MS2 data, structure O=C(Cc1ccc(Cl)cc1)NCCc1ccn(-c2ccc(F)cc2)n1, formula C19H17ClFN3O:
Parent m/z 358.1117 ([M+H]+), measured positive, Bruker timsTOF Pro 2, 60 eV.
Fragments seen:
<p m="89.039" h="0.133"/>, <p m="95.030" h="0.174"/>, <p m="109.045" h="0.463"/>, <p m="115.055" h="0.086"/>, <p m="122.041" h="0.193"/>, <p m="125.016" h="1.000"/>, <p m="135.048" h="0.111"/>, <p m="136.056" h="0.176"/>, <p m="137.052" h="0.114"/>, <p m="148.056" h="0.166"/>,
<p m="161.062" h="0.097"/>, <p m="162.072" h="0.181"/>, <p m="174.059" h="0.075"/>, <p m="189.083" h="0.640"/>
Ion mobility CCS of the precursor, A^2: 183.6
